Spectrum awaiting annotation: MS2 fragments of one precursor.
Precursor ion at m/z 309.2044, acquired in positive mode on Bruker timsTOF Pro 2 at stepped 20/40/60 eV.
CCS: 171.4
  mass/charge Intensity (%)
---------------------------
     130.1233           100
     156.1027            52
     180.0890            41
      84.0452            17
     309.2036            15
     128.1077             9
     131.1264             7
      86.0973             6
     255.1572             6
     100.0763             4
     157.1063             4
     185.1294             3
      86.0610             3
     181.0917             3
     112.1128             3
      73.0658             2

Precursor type [M+H]+; M(neutral) = 309.2044 - 1.0073 = 308.1971 Da.
17 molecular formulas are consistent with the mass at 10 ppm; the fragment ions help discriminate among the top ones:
C11H25FN6O3 -0.3 ppm, 77%
C12H29N4O3P -2.0 ppm, 95%
C14H24N6O2 +3.4 ppm, 95%
C11H28N6O2S -7.5 ppm, 78%
Rather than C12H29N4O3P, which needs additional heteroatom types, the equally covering C14H24N6O2 is selected (+3.4 ppm, RDBE 6).
Subformula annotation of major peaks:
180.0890 C7H10N5O+, loss of C7H15NO
156.1027 C8H14NO2+, loss of C6H11N5
130.1233 C7H16NO+, loss of C7H9N5O
128.1077 C7H14NO+, loss of C7H11N5O
84.0452 C4H6NO+, loss of C10H19N5O
Likely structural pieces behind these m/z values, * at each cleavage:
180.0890 *C(=O)NCc1nnnn1CC1CC1
156.1027 *C(=O)N1CCCOC(CC)C1
130.1233 *N1CCCOC(CC)C1
128.1077 *N1CCCOC(CC)C1
With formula C14H24N6O2, the structure that explains the spectrum is CCC1CN(C(=O)NCc2nnnn2CC2CC2)CCCO1.
